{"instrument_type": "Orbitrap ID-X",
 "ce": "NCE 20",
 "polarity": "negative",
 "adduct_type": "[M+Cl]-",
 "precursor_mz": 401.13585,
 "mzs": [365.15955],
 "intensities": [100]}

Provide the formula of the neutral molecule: C18H21F3N4O
Substructures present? amide; tertiary amine; benzene ring; piperidine; pyrazole; trifluoromethyl
Deduced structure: Cn1nccc1C1CCCN(CC(=O)Nc2cccc(C(F)(F)F)c2)C1
